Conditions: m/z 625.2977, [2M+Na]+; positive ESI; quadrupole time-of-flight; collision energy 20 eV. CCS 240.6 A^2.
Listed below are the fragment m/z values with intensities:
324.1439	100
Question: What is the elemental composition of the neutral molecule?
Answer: C15H19N5O2
